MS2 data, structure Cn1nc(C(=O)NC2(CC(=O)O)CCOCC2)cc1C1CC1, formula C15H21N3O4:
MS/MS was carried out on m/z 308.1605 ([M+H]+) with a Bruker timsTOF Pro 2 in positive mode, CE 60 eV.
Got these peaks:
mass:77.039; h:41
mass:80.050; h:123
mass:82.066; h:47
mass:83.061; h:170
mass:94.065; h:40
mass:95.061; h:999
mass:96.081; h:29
mass:123.093; h:346
mass:134.072; h:65
mass:138.067; h:450
mass:149.072; h:125
mass:166.098; h:41
